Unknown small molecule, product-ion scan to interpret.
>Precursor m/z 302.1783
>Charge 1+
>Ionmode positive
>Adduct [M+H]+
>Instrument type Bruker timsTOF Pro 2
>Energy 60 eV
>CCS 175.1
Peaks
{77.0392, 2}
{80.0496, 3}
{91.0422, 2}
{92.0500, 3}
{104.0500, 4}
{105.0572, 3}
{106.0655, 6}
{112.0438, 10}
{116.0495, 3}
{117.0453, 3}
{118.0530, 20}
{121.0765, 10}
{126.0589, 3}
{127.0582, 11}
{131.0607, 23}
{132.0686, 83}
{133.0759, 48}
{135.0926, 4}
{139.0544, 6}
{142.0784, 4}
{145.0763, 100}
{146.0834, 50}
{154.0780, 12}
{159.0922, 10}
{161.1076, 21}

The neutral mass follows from [M+H]+ as 302.1783 - 1.0073 = 301.1710 Da.
Formula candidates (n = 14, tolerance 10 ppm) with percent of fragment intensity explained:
C13H21F2N5O -1.3 ppm, 65%
C16H20FN5 +2.5 ppm, 97%
C13H24FN5S -8.7 ppm, 67%
Chosen: C16H20FN5. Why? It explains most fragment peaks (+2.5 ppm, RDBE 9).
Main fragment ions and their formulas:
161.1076 C10H13N2+, loss of C6H8FN3
154.0780 C7H9FN3+, loss of C9H12N2
145.0763 C9H9N2+, loss of C7H12FN3
133.0759 C8H9N2+, loss of C8H12FN3
131.0607 C8H7N2+, loss of C8H14FN3
Compound: 4-ethyl-5-fluoro-6-[4-(4-methylpyrimidin-2-yl)piperidin-1-yl]pyrimidine. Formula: C16H20FN5. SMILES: CCc1ncnc(N2CCC(c3nccc(C)n3)CC2)c1F.
